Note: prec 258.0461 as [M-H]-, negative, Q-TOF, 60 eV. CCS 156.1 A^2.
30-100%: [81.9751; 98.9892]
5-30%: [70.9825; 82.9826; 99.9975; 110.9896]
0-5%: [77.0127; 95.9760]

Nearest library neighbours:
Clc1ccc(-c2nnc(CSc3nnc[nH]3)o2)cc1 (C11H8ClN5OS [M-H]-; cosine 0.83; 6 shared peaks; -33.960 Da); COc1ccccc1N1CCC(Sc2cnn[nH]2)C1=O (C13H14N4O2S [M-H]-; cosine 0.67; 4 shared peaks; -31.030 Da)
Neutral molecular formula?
C11H9N5OS
Peak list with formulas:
99.9975 C2H2N3S-
Compound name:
2-phenyl-5-[(4H-1,2,4-triazol-3-ylsulfanyl)methyl]-1,3,4-oxadiazole
Suggested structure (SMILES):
c1ccc(-c2nnc(CSc3nnc[nH]3)o2)cc1
